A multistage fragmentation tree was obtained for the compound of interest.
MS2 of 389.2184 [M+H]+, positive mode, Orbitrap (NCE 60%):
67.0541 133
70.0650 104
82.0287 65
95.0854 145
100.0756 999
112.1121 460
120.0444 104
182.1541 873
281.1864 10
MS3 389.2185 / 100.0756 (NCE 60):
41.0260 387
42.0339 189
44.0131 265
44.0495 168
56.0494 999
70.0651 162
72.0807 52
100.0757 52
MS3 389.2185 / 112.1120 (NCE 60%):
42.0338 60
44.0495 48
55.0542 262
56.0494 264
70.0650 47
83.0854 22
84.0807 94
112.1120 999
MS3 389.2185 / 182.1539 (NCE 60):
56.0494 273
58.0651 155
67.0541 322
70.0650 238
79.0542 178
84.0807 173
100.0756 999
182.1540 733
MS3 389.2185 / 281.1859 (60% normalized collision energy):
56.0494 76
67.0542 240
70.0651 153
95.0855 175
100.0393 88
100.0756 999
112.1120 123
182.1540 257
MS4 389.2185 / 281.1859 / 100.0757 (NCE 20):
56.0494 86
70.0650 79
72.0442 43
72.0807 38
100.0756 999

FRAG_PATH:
C20H29N4O4+, minus C15H19N3O3 gives C5H10NO+
C20H29N4O4+, minus C13H15N3O4 gives C7H14N+
C20H29N4O4+, minus C9H9N3O3 gives C11H20NO+
Identify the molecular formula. C20H28N4O4. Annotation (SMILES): O=C(CCc1nc(-c2ccco2)no1)N1CCC(CCN2CCOCC2)CC1.
